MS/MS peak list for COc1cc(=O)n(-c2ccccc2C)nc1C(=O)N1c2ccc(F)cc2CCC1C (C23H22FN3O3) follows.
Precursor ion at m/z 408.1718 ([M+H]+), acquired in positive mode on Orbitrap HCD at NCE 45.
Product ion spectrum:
ions = [(119.0608, 100.0), (150.0357, 52.5, "C8H5FNO+"), (109.0651, 36.1), (164.0515, 32.2, "C9H7FNO+"), (164.0879, 22.3, "C10H11FN+"), (408.1750, 18.4, "C23H23FN3O3+"), (91.0545, 13.8, "C7H7+"), (243.0780, 13.3, "C13H11N2O3+"), (136.0562, 10.6, "C8H7FN+"), (192.0828, 9.7, "C11H11FNO+"), (261.0889, 5.1), (150.0723, 3.7, "C9H9FN+")]
